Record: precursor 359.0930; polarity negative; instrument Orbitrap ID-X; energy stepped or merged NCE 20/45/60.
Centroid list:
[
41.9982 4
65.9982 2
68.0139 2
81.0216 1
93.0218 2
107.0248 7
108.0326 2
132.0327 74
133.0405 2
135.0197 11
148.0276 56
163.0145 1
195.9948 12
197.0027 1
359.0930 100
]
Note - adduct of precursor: [M-H]-. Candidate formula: C15H16N6O3S. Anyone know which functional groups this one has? aniline nitrogen, sulfonamide, benzene ring, piperazine, imidazole. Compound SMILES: O=c1[nH]c2ccc(S(=O)(=O)N3CCN(c4cccnn4)CC3)cc2[nH]1.
